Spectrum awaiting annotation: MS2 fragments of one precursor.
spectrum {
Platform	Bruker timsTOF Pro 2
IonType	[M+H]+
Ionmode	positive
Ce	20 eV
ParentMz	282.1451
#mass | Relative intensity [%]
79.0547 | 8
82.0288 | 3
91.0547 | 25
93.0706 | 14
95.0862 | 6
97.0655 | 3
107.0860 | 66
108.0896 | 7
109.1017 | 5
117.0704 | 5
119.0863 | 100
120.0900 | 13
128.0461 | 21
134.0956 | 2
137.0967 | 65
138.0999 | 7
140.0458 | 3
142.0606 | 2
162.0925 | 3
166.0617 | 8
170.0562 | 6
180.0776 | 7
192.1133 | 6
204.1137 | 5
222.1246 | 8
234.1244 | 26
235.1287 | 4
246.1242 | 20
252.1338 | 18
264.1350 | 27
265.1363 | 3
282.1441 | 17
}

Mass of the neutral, [M+H]+ basis: 282.1451 - 1.0073 = 281.1378 Da
A 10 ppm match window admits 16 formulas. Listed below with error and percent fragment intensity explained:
C13H19N3O4 +1.0 ppm, 91%
C16H18F3N -4.7 ppm, 59%
C11H16FN7O -7.9 ppm, 79%
m/z 170.0562 -> C6H8N3O3+ (from C13H19N3O4); no match within C11H16FN7O.
Preferred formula C13H19N3O4 -- +1.0 ppm, RDBE 6, strongest fragment support.
Main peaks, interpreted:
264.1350 C13H18N3O3+, loss of water (H2O)
234.1244 C12H16N3O2+, loss of CH4O2
137.0967 C9H13O+, loss of C4H7N3O3
119.0863 C9H11+, loss of C4H9N3O4
107.0860 C8H11+, loss of C5H9N3O4
Identified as Cc1nc(C(=O)NCC2CCC3(CCOCC3)O2)no1 (molecular formula C13H19N3O4).
Stereochemical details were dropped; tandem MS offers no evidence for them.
